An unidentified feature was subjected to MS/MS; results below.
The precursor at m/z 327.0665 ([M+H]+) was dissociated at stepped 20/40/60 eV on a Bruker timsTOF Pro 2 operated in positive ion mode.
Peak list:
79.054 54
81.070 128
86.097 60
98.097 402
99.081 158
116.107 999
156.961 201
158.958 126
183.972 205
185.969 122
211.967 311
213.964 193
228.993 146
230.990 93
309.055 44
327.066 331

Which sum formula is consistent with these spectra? C15H16Cl2N2O2
Any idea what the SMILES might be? CC1(C)OCCC1NC(=O)c1[nH]c2ccc(Cl)cc2c1Cl
Identify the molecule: 3,5-dichloro-N-(2,2-dimethyloxolan-3-yl)-1H-indole-2-carboxamide
